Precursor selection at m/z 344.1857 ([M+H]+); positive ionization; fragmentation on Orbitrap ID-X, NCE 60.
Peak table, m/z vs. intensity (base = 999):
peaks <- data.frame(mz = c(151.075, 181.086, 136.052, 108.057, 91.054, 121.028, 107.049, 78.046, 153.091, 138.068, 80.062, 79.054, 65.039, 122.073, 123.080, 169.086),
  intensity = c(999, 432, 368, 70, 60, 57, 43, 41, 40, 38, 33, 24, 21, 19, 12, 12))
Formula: C20H25NO4
Groups: methoxy, secondary amine, benzene ring
Smiles: COc1cc(OC)c(CNCC2OCCc3ccccc32)cc1OC
